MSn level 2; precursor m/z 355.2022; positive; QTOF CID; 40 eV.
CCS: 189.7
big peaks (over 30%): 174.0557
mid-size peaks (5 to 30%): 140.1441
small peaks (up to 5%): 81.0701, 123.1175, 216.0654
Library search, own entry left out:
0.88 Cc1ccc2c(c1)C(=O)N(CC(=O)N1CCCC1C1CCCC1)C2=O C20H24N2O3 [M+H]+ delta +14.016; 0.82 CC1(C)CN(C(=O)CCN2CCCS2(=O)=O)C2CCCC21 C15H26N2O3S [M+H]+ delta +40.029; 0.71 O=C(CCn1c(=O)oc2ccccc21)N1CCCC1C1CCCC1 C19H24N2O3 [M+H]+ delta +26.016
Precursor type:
[M+H]+
Elemental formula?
C21H26N2O3
Functional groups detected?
amide, imide, benzene ring, piperidine
SMILES:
Cc1ccc2c(c1)C(=O)N(CCC(=O)N1CCCC3CCCCC31)C2=O
